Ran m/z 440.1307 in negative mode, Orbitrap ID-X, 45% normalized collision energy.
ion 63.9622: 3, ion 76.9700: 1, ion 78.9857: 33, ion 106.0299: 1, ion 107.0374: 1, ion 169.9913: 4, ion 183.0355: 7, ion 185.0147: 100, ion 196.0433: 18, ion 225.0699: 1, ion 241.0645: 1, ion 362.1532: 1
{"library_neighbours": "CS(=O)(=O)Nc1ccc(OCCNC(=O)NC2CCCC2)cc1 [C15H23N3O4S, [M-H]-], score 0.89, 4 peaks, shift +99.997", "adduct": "[M-H]-", "formula": "C19H27N3O5S2", "fragments": "196.0433 C9H10NO2S-; 185.0147 C7H7NO3S-; 78.9857 CH3O2S-", "class": "Benzenoids > Benzene and substituted derivatives > Sulfanilides", "smiles": "CN(CCOc1ccc(NS(C)(=O)=O)cc1)CCc1ccc(NS(C)(=O)=O)cc1", "name": "Dofetilide"}
